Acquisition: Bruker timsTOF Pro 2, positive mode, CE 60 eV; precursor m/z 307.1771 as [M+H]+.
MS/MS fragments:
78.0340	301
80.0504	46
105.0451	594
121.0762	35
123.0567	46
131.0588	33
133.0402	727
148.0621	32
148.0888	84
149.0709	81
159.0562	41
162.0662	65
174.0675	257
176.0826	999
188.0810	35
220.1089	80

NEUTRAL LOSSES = C4H9NO (morpholine) to 220.1089
FORMULA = C15H22N4O3
GROUPS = aniline nitrogen, urea, pyridine, morpholine
SMILES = Cc1nc(N2CCOCC2)ccc1NC(=O)N1CCOCC1
